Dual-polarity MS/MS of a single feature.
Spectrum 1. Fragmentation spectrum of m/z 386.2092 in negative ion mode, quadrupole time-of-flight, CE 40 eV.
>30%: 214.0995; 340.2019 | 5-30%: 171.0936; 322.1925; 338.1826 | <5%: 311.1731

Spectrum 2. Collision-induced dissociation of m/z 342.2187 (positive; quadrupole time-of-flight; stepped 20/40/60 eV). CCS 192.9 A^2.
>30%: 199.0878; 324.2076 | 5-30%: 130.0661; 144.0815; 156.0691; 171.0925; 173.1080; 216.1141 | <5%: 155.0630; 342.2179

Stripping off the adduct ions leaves 341.2110 from 386.2092 as [M+HCOO]-, 341.2114 from 342.2187 as [M+H]+.
MolecularFormula: C20H27N3O2
Fragment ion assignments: from the [M+H]+ precursor, 324.2076 C20H26N3O+, 199.0878 C12H11N2O+, 171.0925 C11H11N2+, 156.0691 C10H8N2+, 144.0815 C10H10N+
Structure, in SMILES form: c1cc(C)c(-c2cnn(C)c2)cc1C(=O)NCCC1CCCCC1O
